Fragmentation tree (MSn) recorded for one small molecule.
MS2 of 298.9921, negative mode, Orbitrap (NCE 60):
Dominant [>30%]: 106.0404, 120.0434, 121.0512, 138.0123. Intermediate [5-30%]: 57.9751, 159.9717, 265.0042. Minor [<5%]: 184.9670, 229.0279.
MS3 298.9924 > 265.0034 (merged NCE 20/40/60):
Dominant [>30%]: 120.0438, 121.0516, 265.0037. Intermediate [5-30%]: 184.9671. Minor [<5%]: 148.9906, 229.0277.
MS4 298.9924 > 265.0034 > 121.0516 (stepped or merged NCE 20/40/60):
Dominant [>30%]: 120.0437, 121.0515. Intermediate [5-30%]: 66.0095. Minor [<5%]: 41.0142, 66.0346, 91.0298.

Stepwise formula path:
C11H9Cl2N4S- -(H2S)-> C11H7Cl2N4- -(C6H2Cl2)-> C5H5N4-
- Adduct: [M-H]-
- Which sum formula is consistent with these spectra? C11H10Cl2N4S
- Deduced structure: Cc1cc2n(n1)SC(Nc1cc(Cl)ccc1Cl)N2
